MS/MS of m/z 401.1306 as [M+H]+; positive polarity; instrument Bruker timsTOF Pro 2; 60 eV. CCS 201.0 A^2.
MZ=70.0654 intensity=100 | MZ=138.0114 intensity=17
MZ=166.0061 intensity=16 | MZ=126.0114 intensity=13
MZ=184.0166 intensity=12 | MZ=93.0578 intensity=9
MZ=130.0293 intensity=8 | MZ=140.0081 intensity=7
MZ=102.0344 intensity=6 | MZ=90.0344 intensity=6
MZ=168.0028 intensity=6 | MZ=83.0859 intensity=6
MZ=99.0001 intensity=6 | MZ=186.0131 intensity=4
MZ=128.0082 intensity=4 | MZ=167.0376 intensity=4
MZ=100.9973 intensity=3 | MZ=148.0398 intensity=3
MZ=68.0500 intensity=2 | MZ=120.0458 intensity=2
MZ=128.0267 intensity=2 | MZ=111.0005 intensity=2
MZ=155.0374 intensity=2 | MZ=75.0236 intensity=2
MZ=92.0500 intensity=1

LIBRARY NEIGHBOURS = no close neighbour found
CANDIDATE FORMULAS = C18H25ClN2O4S (+2.4 ppm), C19H18ClFN6O (+4.6 ppm), C14H18ClF5N6 (+7.9 ppm), C22H16F4N2O (+8.6 ppm), C15H26Cl2F4O3 (+9.5 ppm); 173 CHNOPSFCl formulas within 10 ppm
FORMULA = C18H25ClN2O4S
FRAGMENTS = 184.0166 C8H7ClNO2+, 166.0061 C8H5ClNO+, 138.0114 C7H5ClN+, 130.0293 C8H4NO+, 126.0114 C6H5ClN+, 93.0578 C6H7N+, 90.0344 C6H4N+, 70.0654 C4H8N+
DIAGNOSTIC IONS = 70.0654 = pyrrolinium (proline/pyrrolidine immonium)
GROUPS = amide, sulfonamide, benzene ring, pyrrolidine, aryl chloride
NAME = N-[4-chloro-3-(pyrrolidine-1-sulfonyl)phenyl]-2-(cyclohexyloxy)acetamide
SMILES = O=C(COC1CCCCC1)Nc1ccc(Cl)c(S(=O)(=O)N2CCCC2)c1
